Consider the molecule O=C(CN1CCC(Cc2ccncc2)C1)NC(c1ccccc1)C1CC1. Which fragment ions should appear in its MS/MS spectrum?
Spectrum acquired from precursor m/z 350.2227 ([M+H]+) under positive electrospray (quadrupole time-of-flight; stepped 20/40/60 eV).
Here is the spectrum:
strong (>30%): 91.0545 [C7H7+] 131.0858 [C10H11+]
medium (5-30%): 115.0545 [C9H7+] 116.0624 [C9H8+] 129.0702 [C10H9+] 130.0680 175.1234 [C11H15N2+] 350.2233 [C22H28N3O+]
weak (<5%): 103.0546 [C8H7+] 128.0621 [C10H8+]
CCS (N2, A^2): 180.6
